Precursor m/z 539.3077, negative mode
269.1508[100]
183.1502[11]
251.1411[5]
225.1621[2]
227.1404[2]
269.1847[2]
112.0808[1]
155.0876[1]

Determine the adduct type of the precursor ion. [2M-H]-
State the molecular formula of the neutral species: C13H22N2O4
Formula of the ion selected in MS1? C26H43N4O8-
Tentative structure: C(=O)(O)CCC(C)(C)NC(=O)C1CCCN1C(C)=O
MS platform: Bruker timsTOF Pro 2
Collision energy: 40 eV
CCS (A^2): 229.1
